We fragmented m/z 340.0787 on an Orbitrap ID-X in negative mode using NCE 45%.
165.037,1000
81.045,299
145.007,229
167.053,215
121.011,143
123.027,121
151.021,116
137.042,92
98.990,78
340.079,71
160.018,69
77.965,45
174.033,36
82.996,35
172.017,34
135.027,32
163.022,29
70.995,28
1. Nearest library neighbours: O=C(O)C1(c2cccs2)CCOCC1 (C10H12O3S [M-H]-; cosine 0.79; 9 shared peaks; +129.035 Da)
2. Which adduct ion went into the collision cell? [M-H]-
3. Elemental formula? C14H19N3O3S2
4. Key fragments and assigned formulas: 165.037 C9H9OS-; 145.007 C4H5N2O2S-; 81.045 C4H5N2-
5. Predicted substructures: sulfonamide, thiophene, pyrazole
6. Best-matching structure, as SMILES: Cn1cc(S(=O)(=O)NCC2(c3cccs3)CCOCC2)cn1
